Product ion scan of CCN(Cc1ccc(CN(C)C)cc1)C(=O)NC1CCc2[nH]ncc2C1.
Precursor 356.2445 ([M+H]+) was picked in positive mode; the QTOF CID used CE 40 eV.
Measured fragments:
+++ [>30%]: 148.1132 [C10H14N+]
++ [5-30%]: 146.0606,146.0974 [C10H12N+],174.0923 [C11H12NO+]
+ [<5%]: 91.0547 [C7H7+],120.0818 [C8H10N+],121.0776 [C7H9N2+]
CCS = 181.3
